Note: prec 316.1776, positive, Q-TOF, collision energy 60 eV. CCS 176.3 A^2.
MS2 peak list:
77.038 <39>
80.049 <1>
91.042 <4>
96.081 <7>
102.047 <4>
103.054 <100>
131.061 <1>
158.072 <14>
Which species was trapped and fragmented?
[M+H]+
Molecular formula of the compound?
C16H21N5O2
SMILES:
c1cccc(-n2ncc(CN3CCCC(O)(CC(N)=O)C3)n2)c1
